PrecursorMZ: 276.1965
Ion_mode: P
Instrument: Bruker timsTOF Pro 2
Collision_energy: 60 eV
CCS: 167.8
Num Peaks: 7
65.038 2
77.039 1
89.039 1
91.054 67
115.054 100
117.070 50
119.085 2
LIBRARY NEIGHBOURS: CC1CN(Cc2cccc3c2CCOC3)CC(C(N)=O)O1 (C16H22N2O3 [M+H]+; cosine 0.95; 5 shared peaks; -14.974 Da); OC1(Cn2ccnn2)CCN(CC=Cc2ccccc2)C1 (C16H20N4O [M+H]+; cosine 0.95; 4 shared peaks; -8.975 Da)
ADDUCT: [M+H]+
FORMULA: C17H25NO2
PRECURSOR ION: C17H26NO2+
FRAGMENTS: 117.070 C9H9+; 115.054 C9H7+; 91.054 C7H7+
GROUPS: alcohol; secondary amine; benzene ring
SMILES: OCCC1CCCC1NCc1cccc2c1CCOC2
